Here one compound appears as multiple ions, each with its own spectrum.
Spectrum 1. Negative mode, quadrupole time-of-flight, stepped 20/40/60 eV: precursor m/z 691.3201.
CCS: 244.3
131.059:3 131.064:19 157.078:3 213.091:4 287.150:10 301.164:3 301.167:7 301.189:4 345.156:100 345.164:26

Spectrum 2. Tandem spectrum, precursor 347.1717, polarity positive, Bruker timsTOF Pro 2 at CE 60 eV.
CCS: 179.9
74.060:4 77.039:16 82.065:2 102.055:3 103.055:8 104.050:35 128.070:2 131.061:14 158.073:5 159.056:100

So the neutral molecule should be 346.1637 from 691.3201 as [2M-H]-, 346.1644 from 347.1717 as [M+H]+.
FORMULA	C17H22N4O4
FRAGMENTS	from the [M+H]+ precursor, 159.056 C9H7N2O+; 158.073 C9H8N3+; 131.061 C8H7N2+; 77.039 C6H5+; 74.060 C3H8NO+
SMILES	Cc1ccc2[nH]nc(C(=O)N3CCOC(CN(C)CC(=O)O)C3)c2c1
